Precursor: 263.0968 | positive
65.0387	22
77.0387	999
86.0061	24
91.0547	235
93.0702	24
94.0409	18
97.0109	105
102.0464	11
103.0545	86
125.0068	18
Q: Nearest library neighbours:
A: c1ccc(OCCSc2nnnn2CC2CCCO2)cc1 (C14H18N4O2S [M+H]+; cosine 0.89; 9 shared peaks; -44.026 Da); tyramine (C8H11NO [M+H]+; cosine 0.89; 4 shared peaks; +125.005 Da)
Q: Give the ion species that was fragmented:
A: [M+H]+
Q: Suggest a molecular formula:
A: C12H14N4OS
Q: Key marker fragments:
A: 77.0387 = phenyl
Q: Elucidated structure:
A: n1nc(SCCOc2ccccc2)n(C2CC2)n1
Q: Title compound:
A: 1-cyclopropyl-5-[(2-phenoxyethyl)sulfanyl]-1H-1,2,3,4-tetrazole
Q: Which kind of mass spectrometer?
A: Bruker timsTOF Pro 2
Q: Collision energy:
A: 60 eV
Q: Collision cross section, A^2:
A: 157.2
